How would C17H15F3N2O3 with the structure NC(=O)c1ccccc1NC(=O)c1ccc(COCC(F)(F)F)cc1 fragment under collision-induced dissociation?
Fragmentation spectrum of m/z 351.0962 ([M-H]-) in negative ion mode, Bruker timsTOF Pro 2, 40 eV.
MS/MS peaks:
peaks = [(68.996,4),(92.051,8),(99.007,12),(102.035,4),(117.046,6),(143.026,5),(161.036,8),(189.054,18),(208.077,3),(232.062,3),(233.072,13),(234.081,35),(235.087,25),(249.067,4),(308.092,10),(333.086,100)]
CCS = 183.1
